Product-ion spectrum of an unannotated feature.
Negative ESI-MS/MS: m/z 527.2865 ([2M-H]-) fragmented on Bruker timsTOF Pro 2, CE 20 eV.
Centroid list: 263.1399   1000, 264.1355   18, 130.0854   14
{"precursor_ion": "C28H39N4O6-", "formula": "C14H20N2O3", "rdbe": "6", "smiles": "C(C)(C(=O)NC(C(=O)O)C(C)CC)c1cccnc1"}
